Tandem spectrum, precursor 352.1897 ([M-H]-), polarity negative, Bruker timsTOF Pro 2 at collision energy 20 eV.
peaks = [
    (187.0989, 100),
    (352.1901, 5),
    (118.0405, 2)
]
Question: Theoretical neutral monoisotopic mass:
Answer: 353.1964
Question: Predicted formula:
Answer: C18H23N7O
Question: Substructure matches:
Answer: nitrile, urea, pyridine, piperazine, pyrazole
Question: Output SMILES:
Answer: CC(C)Cn1cc(NC(=O)N2CCN(c3ccc(C#N)cn3)CC2)cn1
Question: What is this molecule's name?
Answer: 4-(5-cyanopyridin-2-yl)-N-[1-(2-methylpropyl)-1H-pyrazol-4-yl]piperazine-1-carboxamide
